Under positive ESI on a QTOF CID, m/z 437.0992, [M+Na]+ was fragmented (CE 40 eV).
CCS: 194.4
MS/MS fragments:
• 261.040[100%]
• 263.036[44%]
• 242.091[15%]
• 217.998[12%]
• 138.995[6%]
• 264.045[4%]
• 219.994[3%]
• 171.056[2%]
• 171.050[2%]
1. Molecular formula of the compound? C20H19ClN4O4
2. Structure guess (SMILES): c1(OC)ccccc1-c1noc(C(C)NC(=O)CNC(=O)c2ccccc2Cl)n1
